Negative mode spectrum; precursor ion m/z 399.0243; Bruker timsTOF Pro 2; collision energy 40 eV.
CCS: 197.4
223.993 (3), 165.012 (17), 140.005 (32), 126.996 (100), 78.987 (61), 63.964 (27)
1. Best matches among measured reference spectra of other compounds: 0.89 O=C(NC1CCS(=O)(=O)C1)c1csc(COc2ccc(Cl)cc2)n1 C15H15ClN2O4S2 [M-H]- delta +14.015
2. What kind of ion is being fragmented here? [M-H]-
3. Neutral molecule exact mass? 400.0318
4. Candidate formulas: C14H5FN8O6 (-0.1 ppm), C16H17ClN2O4S2 (-0.6 ppm), C17H9F5N2O2S (+2.7 ppm), C16H5N10O2P (-4.7 ppm), C19H10ClF5O2 (+6.6 ppm); 265 CHNOPSFCl formulas within 10 ppm
5. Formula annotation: C16H17ClN2O4S2
6. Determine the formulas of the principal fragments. 140.005 C5H4N2OS-, 126.996 C6H4ClO-, 78.987 CH3O2S-
7. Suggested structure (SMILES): CC1(NC(=O)c2csc(COc3ccc(Cl)cc3)n2)CCS(=O)(=O)C1
8. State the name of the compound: 2-[(4-chlorophenoxy)methyl]-N-(3-methyl-1,1-dioxo-1lambda6-thiolan-3-yl)-1,3-thiazole-4-carboxamide
